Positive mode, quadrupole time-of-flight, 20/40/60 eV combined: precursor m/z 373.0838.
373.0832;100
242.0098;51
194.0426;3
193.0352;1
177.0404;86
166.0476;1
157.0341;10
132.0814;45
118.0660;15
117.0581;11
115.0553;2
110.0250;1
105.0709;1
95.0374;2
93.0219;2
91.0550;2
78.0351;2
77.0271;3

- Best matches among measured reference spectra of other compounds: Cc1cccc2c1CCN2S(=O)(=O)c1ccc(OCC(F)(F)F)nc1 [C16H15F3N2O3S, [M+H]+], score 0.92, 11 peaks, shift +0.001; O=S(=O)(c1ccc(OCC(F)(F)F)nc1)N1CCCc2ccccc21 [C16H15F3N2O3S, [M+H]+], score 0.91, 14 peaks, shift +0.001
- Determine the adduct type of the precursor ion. [M+H]+
- Predicted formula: C16H15F3N2O3S
- Tentative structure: O=S(=O)(c1ccc(OCC(F)(F)F)nc1)N1CC(C)c2ccccc21
